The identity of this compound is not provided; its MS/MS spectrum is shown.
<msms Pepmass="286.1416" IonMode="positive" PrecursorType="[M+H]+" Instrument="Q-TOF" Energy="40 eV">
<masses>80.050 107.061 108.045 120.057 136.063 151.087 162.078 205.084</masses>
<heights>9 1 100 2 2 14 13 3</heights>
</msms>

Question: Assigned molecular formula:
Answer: C13H15N7O
Question: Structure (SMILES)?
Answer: C(=O)(NCCNc1ncc2[nH]ncc2n1)c1cccn1C
Question: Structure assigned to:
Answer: 1-methyl-N-[2-({1H-pyrazolo[4,3-d]pyrimidin-5-yl}amino)ethyl]-1H-pyrrole-2-carboxamide
